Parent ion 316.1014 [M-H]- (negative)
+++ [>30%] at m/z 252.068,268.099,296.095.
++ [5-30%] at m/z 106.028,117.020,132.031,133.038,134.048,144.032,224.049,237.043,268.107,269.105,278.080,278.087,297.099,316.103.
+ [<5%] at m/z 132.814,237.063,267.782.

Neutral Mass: 317.1088
Candidate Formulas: C15H13F2N5O (-0.4 ppm), C17H17ClFN3 (-2.6 ppm), C11H22Cl2FN3O2 (+4.3 ppm), C14H18ClF2N3O (-6.2 ppm), C10H19F3N3O3P (-9.3 ppm); 48 CHNOPSFCl formulas within 10 ppm
Formula: C15H13F2N5O
Neutral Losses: FH (hydrogen fluoride) to 296.095
Rdbe: 11
Smiles: OC1CC(c2cc(F)ccc2F)N(c2ncnc3nc[nH]c23)C1
Instrument: Bruker timsTOF Pro 2
Collision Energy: stepped 20/40/60 eV
Ccs: 177.7
